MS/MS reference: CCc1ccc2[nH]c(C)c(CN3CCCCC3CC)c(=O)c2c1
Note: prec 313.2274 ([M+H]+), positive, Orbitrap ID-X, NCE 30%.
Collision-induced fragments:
69.0695 | 7
114.1274 | 51
200.1069 | 100
